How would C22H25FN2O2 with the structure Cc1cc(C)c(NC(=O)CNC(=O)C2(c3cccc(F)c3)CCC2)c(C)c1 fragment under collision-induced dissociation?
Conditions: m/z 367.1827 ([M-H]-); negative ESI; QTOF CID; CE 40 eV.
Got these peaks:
121.0462,82 (C8H6F-)
134.0976,34 (C9H12N-)
149.0776,57 (C10H10F-)
176.0512,5 (C10H7FNO-)
189.1030,21 (C11H13N2O-)
204.0467,31 (C11H7FNO2-)
217.0988,100 (C12H13N2O2-)
339.1517,8 (C20H20FN2O2-)
Collision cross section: 195.3
